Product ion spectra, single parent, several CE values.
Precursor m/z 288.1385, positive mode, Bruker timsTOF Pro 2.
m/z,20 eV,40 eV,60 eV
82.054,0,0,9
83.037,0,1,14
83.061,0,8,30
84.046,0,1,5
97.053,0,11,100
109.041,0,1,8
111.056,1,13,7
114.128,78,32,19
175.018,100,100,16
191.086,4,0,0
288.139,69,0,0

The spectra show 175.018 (C5H7N2O3S+) as the strongest signal at low energy, with 97.053 (C5H7NO+) taking its place at high energy.
Q: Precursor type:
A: [M+H]+
Q: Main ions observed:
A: 175.018 C5H7N2O3S+; 114.128 C7H16N+; 111.056 C5H7N2O+; 97.053 C5H7NO+; 83.061 C4H7N2+; 83.037 C4H5NO+
Q: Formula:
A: C12H21N3O3S
Q: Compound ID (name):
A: 4-ethyl-N-[(4-methyl-1,3-oxazol-5-yl)methyl]piperidine-1-sulfonamide
Q: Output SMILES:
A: CCC1CCN(S(=O)(=O)NCc2ocnc2C)CC1
